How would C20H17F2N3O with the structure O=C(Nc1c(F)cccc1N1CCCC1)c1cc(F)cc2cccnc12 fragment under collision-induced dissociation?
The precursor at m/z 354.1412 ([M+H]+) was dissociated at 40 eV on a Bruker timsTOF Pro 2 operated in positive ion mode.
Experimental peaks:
<peaks>
x=174.036 y=100 = C10H5FNO+;
x=160.056 y=13 = C10H7FN+;
x=146.040 y=11 = C9H5FN+;
x=176.051 y=7 = C10H7FNO+
</peaks>
Collision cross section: 177.4
